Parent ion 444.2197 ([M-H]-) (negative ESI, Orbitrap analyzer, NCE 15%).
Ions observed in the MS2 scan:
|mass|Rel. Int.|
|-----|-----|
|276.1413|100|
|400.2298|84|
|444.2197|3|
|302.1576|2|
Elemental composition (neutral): C25H35NO4S. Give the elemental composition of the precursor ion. C25H34NO4S-. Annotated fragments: 400.2298 C24H34NO2S-. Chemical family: Thiophenes / Thiophene carboxylic acids and derivatives. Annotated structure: CC1CCC(C(=O)N(c2cc(C#CC(C)(C)C)sc2C(=O)O)C2CCC(O)CC2)CC1. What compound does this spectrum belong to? Lomibuvir.
